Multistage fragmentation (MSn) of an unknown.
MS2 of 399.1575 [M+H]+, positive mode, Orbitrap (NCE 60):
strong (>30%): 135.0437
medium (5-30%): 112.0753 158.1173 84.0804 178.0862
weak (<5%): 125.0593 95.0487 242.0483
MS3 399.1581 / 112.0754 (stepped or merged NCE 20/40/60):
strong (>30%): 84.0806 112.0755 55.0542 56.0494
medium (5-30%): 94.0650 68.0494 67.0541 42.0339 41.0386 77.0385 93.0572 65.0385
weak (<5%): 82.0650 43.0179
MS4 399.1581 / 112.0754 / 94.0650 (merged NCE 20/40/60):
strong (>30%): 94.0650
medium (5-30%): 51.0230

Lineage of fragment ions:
C18H27N2O6S+, minus C12H17NO5S gives C6H10NO+, minus H2O gives C6H8N+
1. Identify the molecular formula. C18H26N2O6S
2. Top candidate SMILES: O(CC)C(=O)C1CCN(S(=O)(=O)CCNC(=O)c2ccc(OC)cc2)CC1
